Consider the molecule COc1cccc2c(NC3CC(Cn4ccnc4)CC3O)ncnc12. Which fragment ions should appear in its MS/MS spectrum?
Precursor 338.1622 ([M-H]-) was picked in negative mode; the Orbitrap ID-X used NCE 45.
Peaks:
```text
67.030[100] C3H3N2-
83.050[7] C5H7O-
159.043[44] C8H5N3O-
160.051[9] C8H6N3O-
174.067[58] C9H8N3O-
186.067[30] C10H8N3O-
323.137[4] C17H17N5O2-
```
